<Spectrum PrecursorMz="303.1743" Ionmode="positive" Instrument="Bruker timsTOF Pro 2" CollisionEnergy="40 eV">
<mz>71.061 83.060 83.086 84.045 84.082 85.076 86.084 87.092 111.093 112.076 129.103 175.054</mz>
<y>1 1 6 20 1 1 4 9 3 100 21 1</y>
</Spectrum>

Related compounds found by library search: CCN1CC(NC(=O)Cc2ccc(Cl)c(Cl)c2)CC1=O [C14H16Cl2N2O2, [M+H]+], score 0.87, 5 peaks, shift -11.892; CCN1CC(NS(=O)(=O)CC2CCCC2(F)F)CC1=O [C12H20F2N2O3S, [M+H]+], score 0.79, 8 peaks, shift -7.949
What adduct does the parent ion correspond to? [M+H]+
Neutral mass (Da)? 302.1664
Possible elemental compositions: C14H26N2O3S (+2.0 ppm), C10H25F2N4O2P (-4.3 ppm), C16H24F2O3 (-7.7 ppm); 19 CHNOPSFCl formulas within 10 ppm
Assigned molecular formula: C14H26N2O3S
Structure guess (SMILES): CCN1CC(NS(=O)(=O)CCC2CCCCC2)CC1=O
Compound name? 2-cyclohexyl-N-(1-ethyl-5-oxopyrrolidin-3-yl)ethane-1-sulfonamide
